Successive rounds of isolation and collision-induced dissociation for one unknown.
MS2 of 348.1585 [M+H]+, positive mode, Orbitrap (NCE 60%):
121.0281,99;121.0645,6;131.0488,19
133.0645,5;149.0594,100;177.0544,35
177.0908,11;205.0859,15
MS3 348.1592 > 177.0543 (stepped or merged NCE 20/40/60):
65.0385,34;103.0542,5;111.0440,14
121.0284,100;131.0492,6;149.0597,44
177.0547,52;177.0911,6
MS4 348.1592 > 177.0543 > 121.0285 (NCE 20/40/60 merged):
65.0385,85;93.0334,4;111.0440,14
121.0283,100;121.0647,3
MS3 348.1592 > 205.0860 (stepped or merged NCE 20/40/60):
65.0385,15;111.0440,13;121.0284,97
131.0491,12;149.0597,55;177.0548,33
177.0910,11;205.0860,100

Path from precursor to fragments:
C22H22NO3+ -(C12H13N)-> C10H9O3+ -(C3H4O)-> C7H5O2+
C22H22NO3+ -(C10H9N)-> C12H13O3+
1. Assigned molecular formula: C22H21NO3
2. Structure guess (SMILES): C(CC(=O)c1ccc(OCC)cc1)C(=O)Nc1cccc2ccccc12
3. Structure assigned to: 4-(4-ethoxyphenyl)-N-(1-naphthyl)-4-oxobutanamide
